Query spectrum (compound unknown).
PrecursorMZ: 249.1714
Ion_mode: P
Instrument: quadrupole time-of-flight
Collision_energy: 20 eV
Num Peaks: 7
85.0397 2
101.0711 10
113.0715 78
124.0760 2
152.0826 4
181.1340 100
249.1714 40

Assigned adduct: [M+H]+. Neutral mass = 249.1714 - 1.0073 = 248.1641 Da.
Candidates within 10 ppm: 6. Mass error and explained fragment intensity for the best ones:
C13H20N4O +1.7 ppm, 100%
C10H21FN4O2 -2.9 ppm, 46%
C13H28S2 +3.5 ppm, 0%
C11H25N2O2P -5.0 ppm, 46%
C12H25ClN2O -5.7 ppm, 5%
Best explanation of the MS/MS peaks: C13H20N4O (+1.7 ppm, RDBE 6).
Observed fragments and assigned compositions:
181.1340 C10H17N2O+, loss of C3H4N2
152.0826 C7H10N3O+, loss of C6H11N
113.0715 C5H9N2O+, loss of C8H12N2
101.0711 C4H9N2O+, loss of C9H12N2
Fragment-to-structure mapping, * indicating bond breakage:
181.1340 *CCCNC(=O)N1CCC12CCC2
152.0826 *C(=O)NCCCn1ccnc1
Our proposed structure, O=C(NCCCn1ccnc1)N1CCC12CCC2, matches the formula C13H20N4O.
